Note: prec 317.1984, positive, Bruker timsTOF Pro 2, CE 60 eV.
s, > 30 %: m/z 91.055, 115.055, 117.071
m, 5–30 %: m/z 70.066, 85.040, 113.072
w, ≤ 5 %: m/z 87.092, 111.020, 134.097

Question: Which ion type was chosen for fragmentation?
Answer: [M+H]+
Question: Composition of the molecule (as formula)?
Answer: C17H24N4O2
Question: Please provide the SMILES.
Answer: CCNC(=O)N1CCC(NC(=O)NC2CC2c2ccccc2)C1
